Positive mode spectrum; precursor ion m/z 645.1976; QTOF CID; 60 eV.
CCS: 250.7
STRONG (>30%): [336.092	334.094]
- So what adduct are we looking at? [2M+Na]+
- Determine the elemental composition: C14H18ClN3O3
